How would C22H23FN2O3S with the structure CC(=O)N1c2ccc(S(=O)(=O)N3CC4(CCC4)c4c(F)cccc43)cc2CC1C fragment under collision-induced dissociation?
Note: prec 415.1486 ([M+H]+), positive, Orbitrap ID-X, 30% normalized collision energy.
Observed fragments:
{"MZ": [109.0396, 119.0853, 133.0884, 148.0556, 148.0759, 149.0636, 164.0708, 174.0914, 175.0991, 176.0871, 177.0949, 188.0522, 190.0862, 202.0977, 238.0534], "rel": [3, 4, 4, 100, 18, 7, 4, 44, 11, 42, 52, 3, 15, 5, 29], "ion": ["", "C9H11+", "C9H11N+", "C9H7FN+", "C9H10NO+", "", "", "C11H12NO+", "C11H13NO+", "C11H11FN+", "", "C11H10NS+", "", "", "C11H12NO3S+"]}
